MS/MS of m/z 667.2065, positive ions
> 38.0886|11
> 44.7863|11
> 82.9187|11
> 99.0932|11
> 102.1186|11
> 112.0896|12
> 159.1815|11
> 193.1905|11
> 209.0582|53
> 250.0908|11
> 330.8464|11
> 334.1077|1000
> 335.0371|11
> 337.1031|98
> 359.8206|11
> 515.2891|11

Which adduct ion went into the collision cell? [2M+H]+
What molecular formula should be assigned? C15H16ClN5O2
Any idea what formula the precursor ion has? C30H33Cl2N10O4+
Major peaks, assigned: 209.0582 C9H10ClN4+
Which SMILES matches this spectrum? CN1C(=O)CCC1C(=O)Nc1nc(-c2ccccc2Cl)nn1C
State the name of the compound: N-[3-(2-chlorophenyl)-1-methyl-1H-1,2,4-triazol-5-yl]-1-methyl-5-oxopyrrolidine-2-carboxamide
Which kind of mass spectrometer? Bruker timsTOF Pro 2
Energy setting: 20 eV
CCS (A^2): 235.4
